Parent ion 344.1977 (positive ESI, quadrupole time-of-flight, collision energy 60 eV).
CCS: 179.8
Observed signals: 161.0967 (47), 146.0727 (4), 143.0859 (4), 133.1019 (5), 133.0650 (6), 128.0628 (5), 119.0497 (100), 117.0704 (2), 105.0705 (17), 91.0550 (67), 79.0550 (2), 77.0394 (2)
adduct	[M+H]+
precursor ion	C19H26N3O3+
diagnostic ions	91.0550 = benzyl/tropylium, 77.0394 = phenyl
formula	C19H25N3O3
groups	methoxy; tertiary amine; benzene ring; pyrrolidine
smiles	COC1CC(c2nnc(C)o2)N(Cc2cccc3c2OC(C)(C)C3)C1
